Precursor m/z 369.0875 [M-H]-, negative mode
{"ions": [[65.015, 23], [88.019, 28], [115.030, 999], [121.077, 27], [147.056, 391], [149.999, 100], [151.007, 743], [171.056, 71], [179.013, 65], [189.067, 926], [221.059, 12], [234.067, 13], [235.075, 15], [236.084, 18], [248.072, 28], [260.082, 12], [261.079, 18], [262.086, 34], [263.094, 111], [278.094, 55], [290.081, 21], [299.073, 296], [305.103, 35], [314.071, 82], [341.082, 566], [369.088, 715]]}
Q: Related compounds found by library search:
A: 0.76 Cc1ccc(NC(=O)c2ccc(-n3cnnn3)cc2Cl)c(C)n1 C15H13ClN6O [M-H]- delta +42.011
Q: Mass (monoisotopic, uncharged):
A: 370.0945
Q: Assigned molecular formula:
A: C17H15ClN6O2
Q: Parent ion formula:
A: C17H14ClN6O2-
Q: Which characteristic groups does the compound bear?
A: amide; benzene ring; aryl chloride
Q: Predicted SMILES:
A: CC(=O)Nc1cc(NC(=O)c2ccc(-n3cnnn3)cc2Cl)ccc1C
Q: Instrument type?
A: Bruker timsTOF Pro 2
Q: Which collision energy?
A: stepped 20/40/60 eV
Q: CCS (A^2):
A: 193.4
